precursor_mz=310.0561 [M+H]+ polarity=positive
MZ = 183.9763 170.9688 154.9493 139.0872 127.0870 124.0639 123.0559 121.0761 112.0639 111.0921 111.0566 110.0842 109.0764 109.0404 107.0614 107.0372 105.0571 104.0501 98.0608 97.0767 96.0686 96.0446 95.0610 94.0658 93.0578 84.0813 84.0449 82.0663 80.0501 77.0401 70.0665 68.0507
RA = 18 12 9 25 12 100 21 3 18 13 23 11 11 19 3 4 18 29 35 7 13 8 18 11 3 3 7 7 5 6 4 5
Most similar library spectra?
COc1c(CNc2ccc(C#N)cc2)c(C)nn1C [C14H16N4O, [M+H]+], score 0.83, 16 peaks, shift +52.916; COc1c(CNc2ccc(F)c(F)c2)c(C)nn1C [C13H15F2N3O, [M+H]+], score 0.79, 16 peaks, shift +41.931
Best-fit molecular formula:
C13H16BrN3O
What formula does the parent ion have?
C13H17BrN3O+
Give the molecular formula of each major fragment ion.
139.0872 C7H11N2O+; 124.0639 C6H8N2O+; 123.0559 C6H7N2O+; 111.0566 C5H7N2O+; 104.0501 C7H6N+
Please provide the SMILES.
COc1c(CNc2ccc(Br)cc2)c(C)nn1C
MS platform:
Bruker timsTOF Pro 2
CE:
60 eV
